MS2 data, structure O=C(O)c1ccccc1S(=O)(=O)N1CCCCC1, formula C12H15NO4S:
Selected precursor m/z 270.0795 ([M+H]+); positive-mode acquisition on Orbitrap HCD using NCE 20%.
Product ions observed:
mz,intensity,formula
69.0697,12,C5H9+
84.0807,3,C5H10N+
86.0963,4,C5H12N+
168.9954,5,C7H5O3S+
184.0063,10,C7H6NO3S+
184.9902,15,C7H5O4S+
196.0062,9,C8H6NO3S+
252.0684,100,C12H14NO3S+
270.0792,5,C12H16NO4S+
